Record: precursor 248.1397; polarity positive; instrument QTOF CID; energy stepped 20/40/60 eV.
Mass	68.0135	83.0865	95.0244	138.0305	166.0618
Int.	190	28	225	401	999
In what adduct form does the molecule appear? [M+H]+
Monoisotopic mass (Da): 247.1321
Predicted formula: C13H17N3O2
Sum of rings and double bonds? 7
Identify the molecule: 3-(cyclopentylmethyl)-1-ethyl-2,4-dioxo-1,2,3,4-tetrahydropyrimidine-5-carbonitrile
SMILES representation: CCn1cc(C#N)c(=O)n(CC2CCCC2)c1=O
